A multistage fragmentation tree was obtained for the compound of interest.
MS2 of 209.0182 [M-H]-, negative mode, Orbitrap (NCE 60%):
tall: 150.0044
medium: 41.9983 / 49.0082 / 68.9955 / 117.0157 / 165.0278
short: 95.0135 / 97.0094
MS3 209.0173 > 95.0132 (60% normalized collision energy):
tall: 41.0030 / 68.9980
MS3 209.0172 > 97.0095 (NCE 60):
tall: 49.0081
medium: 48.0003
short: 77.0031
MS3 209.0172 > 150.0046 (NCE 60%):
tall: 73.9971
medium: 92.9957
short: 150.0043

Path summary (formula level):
C6H4F3N2O3- -(C2H3O2)-> C4HF3N2O-
1. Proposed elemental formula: C6H5F3N2O3
2. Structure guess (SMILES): O=C(O)CN1N=C(C(F)(F)F)CC1=O
3. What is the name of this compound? 2-[5-oxo-3-(trifluoromethyl)-4,5-dihydro-1H-pyrazol-1-yl]acetic acid
